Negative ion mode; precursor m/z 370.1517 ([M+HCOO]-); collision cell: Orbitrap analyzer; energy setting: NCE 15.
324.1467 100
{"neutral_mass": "325.1539", "candidate_formulas": "C13H24FNO7 (-0.6 ppm), C17H19N5O2 (-1.2 ppm), C12H19F4N5O (+2.8 ppm), C16H23NO6 (+3.0 ppm); 15 CHNOPSFCl formulas within 5 ppm", "formula": "C17H19N5O2", "fragments": "324.1467 C17H18N5O2-", "smiles": "O=C(Cc1ccc2cn[nH]c2c1)Nc1cc(C2CCOCC2)[nH]n1", "name": "2-(1H-indazol-6-yl)-N-[5-(oxan-4-yl)-1H-pyrazol-3-yl]acetamide"}
